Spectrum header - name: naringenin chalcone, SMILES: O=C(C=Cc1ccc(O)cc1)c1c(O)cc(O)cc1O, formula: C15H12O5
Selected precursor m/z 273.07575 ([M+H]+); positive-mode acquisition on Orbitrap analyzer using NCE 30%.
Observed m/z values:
strong (>30%): 147.04405 153.01816 273.07606
weak (<5%): 119.04915 123.04403 171.02904
